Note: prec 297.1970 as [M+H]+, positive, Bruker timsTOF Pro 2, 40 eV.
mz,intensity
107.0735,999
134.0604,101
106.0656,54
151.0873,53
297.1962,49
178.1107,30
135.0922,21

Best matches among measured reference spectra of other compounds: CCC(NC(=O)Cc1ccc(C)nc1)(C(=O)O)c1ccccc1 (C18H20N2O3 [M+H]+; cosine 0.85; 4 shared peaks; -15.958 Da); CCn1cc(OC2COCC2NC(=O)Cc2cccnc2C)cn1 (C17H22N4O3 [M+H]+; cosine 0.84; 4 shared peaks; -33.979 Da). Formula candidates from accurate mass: C19H24N2O (+2.9 ppm), C12H21FN8 (+8.1 ppm), C16H28N2OS (-8.5 ppm); 14 CHNOPSFCl formulas within 10 ppm. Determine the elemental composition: C19H24N2O. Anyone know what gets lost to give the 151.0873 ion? C11H14. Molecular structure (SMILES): Cc1ccc(CC(=O)NC(C)C(C)(C)c2ccccc2)cn1.
